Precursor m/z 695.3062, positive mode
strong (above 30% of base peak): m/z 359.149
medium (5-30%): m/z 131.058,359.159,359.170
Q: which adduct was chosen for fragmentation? [2M+Na]+
Calc. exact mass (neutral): 336.1586
Based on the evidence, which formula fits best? C19H20N4O2
Which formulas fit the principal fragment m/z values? 131.058 C6H8N2Na+
Any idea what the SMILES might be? Cc1ccc(-c2nc(CCNC(=O)NCc3ccccn3)co2)cc1
MS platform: Bruker timsTOF Pro 2
Collision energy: stepped 20/40/60 eV
CCS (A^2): 257.6
